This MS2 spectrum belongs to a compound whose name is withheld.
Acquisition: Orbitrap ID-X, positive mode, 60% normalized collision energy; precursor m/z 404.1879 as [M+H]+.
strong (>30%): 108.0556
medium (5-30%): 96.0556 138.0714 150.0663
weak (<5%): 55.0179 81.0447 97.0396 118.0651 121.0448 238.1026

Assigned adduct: [M+H]+. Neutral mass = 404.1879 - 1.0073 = 403.1806 Da.
Elemental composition C23H22FN5O (-0.5 ppm, RDBE 15), picked from 45 formulas within 5 ppm.
Interpreting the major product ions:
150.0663 C7H8N3O+, loss of C16H15FN2
138.0714 C8H9FN+, loss of C15H14N4O
121.0448 C8H6F+, loss of C15H17N5O
108.0556 C5H6N3+, loss of C18H17FN2O
96.0556 C4H6N3+, loss of C19H17FN2O
Here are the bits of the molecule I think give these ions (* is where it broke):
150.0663 *C(=O)CCNc1ncccn1
138.0714 *NCC(*)c1ccc(F)cc1
121.0448 *CC(*)c1ccc(F)cc1
108.0556 *CNc1ncccn1
Everything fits O=C(CCNc1ncccn1)NCC(c1ccc(F)cc1)c1c[nH]c2ccccc12, a C23H22FN5O molecule.
Other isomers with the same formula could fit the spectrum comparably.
